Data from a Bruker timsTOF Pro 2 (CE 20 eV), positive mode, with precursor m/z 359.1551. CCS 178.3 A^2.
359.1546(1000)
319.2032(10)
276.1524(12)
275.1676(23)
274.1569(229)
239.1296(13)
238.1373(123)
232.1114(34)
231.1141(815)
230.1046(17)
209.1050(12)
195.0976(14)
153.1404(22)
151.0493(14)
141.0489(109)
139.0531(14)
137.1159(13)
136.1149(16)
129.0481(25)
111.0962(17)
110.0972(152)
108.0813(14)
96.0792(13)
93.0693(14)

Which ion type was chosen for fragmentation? [M+H]+
Formula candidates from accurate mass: C17H27ClN2O2S (-1.0 ppm), C15H21ClF2N6 (-1.7 ppm), C19H28Cl2O2 (+3.3 ppm), C18H22N4O2S (+4.1 ppm); 73 CHNOPSFCl formulas within 10 ppm
Suggest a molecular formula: C18H22N4O2S
Proposed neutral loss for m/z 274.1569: C3H3NS
In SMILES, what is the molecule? CN(Cc1nccs1)C1CC12CCN(C(=O)c1ncccc1O)CC2
